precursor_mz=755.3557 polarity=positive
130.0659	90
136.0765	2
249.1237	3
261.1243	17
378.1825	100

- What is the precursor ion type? [2M+H]+
- Neutral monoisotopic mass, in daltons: 377.1739
- Top-ranked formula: C22H23N3O3
- MS2 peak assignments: 378.1825 C22H24N3O3+, 261.1243 C14H17N2O3+, 130.0659 C9H8N+
- Functional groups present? amide, lactam, methoxy, benzene ring, indole
- Give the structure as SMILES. c1ccc2cc(CN(C)C(=O)C3CC(=O)N(c4ccc(OC)cc4)C3)[nH]c2c1
- Which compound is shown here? N-[(1H-indol-2-yl)methyl]-1-(4-methoxyphenyl)-N-methyl-5-oxopyrrolidine-3-carboxamide
- Which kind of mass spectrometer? Bruker timsTOF Pro 2
- Collision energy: stepped 20/40/60 eV
- CCS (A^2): 265.7
